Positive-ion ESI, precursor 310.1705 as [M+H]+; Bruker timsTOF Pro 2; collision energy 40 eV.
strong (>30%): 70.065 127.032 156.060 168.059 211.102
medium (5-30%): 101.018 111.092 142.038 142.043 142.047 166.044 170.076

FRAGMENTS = 211.102 C9H15N4S+, 168.059 C7H10N3S+, 156.060 C6H10N3S+, 127.032 C5H7N2S+, 70.065 C4H8N+
FORMULA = C14H23N5OS
SMILES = N1(CC(=O)NCC2CC2)CCCN(c2nc(C)ns2)CC1
